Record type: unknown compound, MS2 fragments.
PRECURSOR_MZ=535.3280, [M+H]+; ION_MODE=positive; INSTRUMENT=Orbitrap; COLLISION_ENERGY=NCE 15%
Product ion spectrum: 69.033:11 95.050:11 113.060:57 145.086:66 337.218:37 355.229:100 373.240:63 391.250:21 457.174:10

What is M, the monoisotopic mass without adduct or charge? 534.3193. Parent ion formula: C30H47O8+. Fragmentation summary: 391.250 C23H35O5+; 373.240 C23H33O4+; 355.229 C23H31O3+; 337.218 C23H29O2+; 145.086 C7H13O3+; 113.060 C6H9O2+; 95.050 C6H7O+; 69.033 C4H5O+. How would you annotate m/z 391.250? C23H35O5+. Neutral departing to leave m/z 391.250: C7H12O3. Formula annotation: C30H46O8. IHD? 8. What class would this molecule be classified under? Lipids and lipid-like molecules > Steroids and steroid derivatives. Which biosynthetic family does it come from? Terpenoids / Steroids. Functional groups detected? lactone; alcohol; methoxy; steroid-type tetracycle. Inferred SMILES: COC1CC(OC2CCC3(C)C4CCC5(C)C(C6=CC(=O)OC6)CCC5(O)C4CCC3(O)C2)OC(C)C1O. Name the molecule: Periplocymarin. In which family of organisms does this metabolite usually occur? Apocynaceae.
